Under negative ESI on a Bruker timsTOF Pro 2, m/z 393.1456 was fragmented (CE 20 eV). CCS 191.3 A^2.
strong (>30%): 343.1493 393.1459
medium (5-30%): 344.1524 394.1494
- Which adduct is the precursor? [M-H]-
- Determine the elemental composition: C20H24F2N2O2S
- What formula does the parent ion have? C20H23F2N2O2S-
- For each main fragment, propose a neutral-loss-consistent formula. 343.1493 C19H23N2O2S-
- Anyone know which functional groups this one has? amide, thioether, benzene ring
- Enter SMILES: C12(NC(C)=O)CC3CC(C1)CC(C(=O)Nc1ccccc1SC(F)F)(C3)C2
- Compound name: N-{2-[(difluoromethyl)sulfanyl]phenyl}-3-acetamidoadamantane-1-carboxamide
